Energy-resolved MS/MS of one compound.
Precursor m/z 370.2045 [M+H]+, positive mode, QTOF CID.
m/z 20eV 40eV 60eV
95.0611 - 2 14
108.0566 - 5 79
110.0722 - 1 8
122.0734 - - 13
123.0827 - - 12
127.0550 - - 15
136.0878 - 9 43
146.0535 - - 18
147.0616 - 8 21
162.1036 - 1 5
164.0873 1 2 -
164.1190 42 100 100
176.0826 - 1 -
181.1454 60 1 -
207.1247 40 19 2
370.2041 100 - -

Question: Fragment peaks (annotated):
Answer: 207.1247 C10H15N4O+; 147.0616 C10H8F+; 146.0535 C10H7F+
Question: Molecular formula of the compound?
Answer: C20H24FN5O
Question: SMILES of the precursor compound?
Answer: Cn1cc(N2CCCC(NC(=O)NC3C4Cc5cc(F)ccc5C43)C2)cn1
